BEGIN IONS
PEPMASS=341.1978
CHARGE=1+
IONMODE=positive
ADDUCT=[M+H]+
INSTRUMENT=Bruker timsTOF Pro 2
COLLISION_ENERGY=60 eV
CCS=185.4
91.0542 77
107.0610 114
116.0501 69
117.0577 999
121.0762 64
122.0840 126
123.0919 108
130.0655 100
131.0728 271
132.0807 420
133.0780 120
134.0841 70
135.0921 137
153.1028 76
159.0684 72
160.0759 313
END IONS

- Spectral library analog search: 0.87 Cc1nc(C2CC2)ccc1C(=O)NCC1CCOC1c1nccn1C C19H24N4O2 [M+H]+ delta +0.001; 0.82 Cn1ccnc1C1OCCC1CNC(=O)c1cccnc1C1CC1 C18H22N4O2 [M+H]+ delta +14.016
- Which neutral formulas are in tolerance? C11H26ClFN8O (+0.9 ppm), C19H24N4O2 (+1.8 ppm), C12H21FN10O (+6.3 ppm), C12H29FN6S2 (+7.7 ppm); 37 CHNOPSFCl formulas within 10 ppm
- Composition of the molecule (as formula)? C19H24N4O2
- Peak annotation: 160.0759 C10H10NO+; 132.0807 C9H10N+; 117.0577 C8H7N+
- Write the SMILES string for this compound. n1ccn(C)c1C1OCCC1CNC(=O)c1ccc(C)nc1C1CC1
